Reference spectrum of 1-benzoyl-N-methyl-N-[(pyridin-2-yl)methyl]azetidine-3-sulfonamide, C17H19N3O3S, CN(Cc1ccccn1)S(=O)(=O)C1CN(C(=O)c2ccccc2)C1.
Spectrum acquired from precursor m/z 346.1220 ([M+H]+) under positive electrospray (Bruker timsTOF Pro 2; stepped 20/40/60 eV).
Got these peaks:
strong (above 30% of base peak) at m/z 77.039,105.034,123.092.
medium (5-30%) at m/z 92.050,121.077,135.092,147.092,160.076,161.108,163.124,224.038,282.161,346.123.
weak (below 5%) at m/z 80.050,94.066,120.082.
